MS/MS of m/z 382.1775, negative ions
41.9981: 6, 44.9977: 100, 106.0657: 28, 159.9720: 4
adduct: [M+HCOO]-
candidate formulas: C20H23N3O2 (+0.8 ppm), C13H23N9S (-1.2 ppm), C14H29Cl2N5 (-2.1 ppm), C19H28ClNO2 (-4.6 ppm); 16 CHNOPSFCl formulas within 5 ppm
formula: C20H23N3O2
diagnostic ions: 41.9981 = cyanate
smiles: Cc1ccc(N2CCC(NC(=O)Nc3ccccc3C)C2=O)cc1C
name: 3-[1-(3,4-DIMETHYLPHENYL)-2-OXOPYRROLIDIN-3-YL]-1-(2-METHYLPHENYL)UREA
instrument: Orbitrap ID-X
collision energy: NCE 60%
